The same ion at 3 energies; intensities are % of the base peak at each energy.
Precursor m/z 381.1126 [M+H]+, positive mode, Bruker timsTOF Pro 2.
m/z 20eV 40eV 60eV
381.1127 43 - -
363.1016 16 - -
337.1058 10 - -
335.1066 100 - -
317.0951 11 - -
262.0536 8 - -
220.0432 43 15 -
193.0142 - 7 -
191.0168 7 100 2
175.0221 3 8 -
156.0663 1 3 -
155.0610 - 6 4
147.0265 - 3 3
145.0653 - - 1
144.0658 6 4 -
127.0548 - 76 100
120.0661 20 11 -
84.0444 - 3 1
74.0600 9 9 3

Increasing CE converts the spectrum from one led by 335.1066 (C16H19N2O4S+) to one led by 127.0548 (C10H7+).
Peak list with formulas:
363.1016 C17H19N2O5S+, 335.1066 C16H19N2O4S+, 317.0951 C16H17N2O3S+, 220.0432 C11H10NO2S+, 191.0168 C10H7O2S+, 127.0548 C10H7+, 120.0661 C4H10NO3+
What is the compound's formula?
C17H20N2O6S
Identify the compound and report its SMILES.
CC(O)(CNC(=O)CCNS(=O)(=O)c1ccc2ccccc2c1)C(=O)O
